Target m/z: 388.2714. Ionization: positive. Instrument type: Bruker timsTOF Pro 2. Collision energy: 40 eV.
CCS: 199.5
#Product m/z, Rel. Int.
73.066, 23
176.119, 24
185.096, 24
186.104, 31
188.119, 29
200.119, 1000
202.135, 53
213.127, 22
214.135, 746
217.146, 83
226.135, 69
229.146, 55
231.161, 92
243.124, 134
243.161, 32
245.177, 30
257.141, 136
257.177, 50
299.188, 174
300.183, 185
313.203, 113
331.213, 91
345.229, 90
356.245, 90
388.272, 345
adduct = [M+H]+
formula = C21H33N5O2
smiles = COC(C)(C)CC(=O)N1CC2(CN(C)CC2c2ccnc(N3CCCC3)n2)C1
